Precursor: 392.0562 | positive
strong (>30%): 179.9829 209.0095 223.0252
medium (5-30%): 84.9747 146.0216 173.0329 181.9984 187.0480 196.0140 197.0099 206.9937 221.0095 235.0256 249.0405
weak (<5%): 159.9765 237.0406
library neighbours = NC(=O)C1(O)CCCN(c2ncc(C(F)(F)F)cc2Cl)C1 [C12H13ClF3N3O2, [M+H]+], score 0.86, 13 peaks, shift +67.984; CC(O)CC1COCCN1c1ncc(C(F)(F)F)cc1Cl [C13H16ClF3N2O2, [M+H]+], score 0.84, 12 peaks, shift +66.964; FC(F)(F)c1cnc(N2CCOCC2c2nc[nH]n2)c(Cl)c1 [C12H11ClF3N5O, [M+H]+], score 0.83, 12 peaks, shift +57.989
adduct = [M+H]+
candidate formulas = C11H20Cl2F4NO3P (-1.2 ppm), C14H13ClF3N5OS (+2.0 ppm), C10H13ClF3N5O6 (-4.4 ppm); 193 CHNOPSFCl formulas within 10 ppm
formula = C14H13ClF3N5OS
fragments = 221.0095 C8H5ClF3N2+, 209.0095 C7H5ClF3N2+, 187.0480 C8H6F3N2+, 181.9984 C6H4ClF3N+, 179.9829 C6H2ClF3N+
smiles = O=C(c1cnns1)N1CCCN(c2ncc(C(F)(F)F)cc2Cl)CC1
instrument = Bruker timsTOF Pro 2
collision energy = 60 eV
ccs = 177.2
